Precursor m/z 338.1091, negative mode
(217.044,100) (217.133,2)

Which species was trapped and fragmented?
[M-H]-
Elemental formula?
C17H17N5OS
What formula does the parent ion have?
C17H16N5OS-
Determine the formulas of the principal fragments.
217.044 C11H9N2OS-
Proposed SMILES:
Cc1c(-c2ccccc2)[nH]c(SCc2nc(C3CC3)n[nH]2)nc1=O
Instrument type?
Bruker timsTOF Pro 2
Energy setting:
20 eV
CCS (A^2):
188.5
